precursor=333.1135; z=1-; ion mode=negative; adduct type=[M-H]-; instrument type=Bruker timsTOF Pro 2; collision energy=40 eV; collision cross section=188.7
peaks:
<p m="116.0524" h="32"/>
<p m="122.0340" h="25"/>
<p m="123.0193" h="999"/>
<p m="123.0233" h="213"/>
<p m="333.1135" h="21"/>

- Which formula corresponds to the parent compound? C16H19ClN4O2
- Peak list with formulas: 123.0193 C5H3N2O2-; 116.0524 C8H6N-
- Double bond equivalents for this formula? 9
- Functional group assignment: amide, tertiary amine, benzene ring, piperazine, pyrazole, aryl chloride
- Candidate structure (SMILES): Cc1n[nH]c(C(=O)N2CCN(Cc3cccc(Cl)c3)CC2)c1O
